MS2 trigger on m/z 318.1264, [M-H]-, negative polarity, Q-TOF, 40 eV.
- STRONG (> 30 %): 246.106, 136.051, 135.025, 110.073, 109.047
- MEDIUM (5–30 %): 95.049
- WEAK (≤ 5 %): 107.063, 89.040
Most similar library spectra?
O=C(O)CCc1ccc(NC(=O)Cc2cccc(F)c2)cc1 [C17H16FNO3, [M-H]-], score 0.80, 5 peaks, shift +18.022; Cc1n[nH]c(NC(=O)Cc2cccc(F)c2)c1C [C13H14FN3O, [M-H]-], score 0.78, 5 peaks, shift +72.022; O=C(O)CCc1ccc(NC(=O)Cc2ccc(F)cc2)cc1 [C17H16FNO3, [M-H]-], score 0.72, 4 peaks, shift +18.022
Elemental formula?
C16H18FN3O3
Annotate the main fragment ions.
246.106 C13H13FN3O-, 136.051 C6H6N3O-, 135.025 C8H4FO-, 110.073 C5H8N3-, 109.047 C7H6F-
Canonical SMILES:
Cc1nn(CCC(=O)O)c(C)c1NC(=O)Cc1cccc(F)c1
Which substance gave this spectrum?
3-{4-[2-(3-fluorophenyl)acetamido]-3,5-dimethyl-1H-pyrazol-1-yl}propanoic acid
